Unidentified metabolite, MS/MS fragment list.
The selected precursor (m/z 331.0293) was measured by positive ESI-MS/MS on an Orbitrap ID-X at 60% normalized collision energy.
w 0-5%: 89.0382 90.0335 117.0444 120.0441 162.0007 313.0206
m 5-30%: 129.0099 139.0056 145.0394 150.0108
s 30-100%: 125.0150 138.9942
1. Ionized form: [M+H]+
2. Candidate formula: C16H11ClN2O2S
3. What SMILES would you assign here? O=C(CSc1nc(=O)c2ccccc2[nH]1)c1ccc(Cl)cc1
